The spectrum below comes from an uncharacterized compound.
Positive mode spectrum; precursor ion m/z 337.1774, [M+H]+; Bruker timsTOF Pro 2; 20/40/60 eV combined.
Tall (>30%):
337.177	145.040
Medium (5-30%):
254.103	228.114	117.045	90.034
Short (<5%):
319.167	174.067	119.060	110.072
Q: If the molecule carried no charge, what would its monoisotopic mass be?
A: 336.1699
Q: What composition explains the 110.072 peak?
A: C5H8N3+
Q: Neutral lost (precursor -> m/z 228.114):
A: C5H7N3
Q: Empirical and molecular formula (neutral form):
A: C18H20N6O
Q: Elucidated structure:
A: Cc1ccc(NC2CCN(C(=O)c3cn4ccccc4n3)CC2)nn1
